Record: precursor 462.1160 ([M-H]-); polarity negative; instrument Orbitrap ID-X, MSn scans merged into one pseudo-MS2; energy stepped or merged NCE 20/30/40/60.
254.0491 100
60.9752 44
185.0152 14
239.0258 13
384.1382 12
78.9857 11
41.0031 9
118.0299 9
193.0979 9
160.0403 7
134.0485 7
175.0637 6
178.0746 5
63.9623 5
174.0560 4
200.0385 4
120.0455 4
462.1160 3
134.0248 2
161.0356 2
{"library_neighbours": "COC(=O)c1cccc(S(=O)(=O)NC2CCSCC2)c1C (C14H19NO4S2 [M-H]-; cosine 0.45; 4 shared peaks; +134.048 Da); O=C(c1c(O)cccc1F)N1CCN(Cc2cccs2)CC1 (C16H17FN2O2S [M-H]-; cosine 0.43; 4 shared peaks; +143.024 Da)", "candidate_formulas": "C21H25N3O5S2 (-0.6 ppm), C16H25F4N3O4S2 (+2.2 ppm), C12H25F4N3O9S (-3.2 ppm), C14H28ClF5N3O2PS (-3.4 ppm); 149 CHNOPSFCl formulas within 5 ppm", "formula": "C21H25N3O5S2", "smiles": "COc1ccc(N(C(C)C(=O)NN=Cc2ccc(OC3CSC3)cc2)S(C)(=O)=O)cc1"}
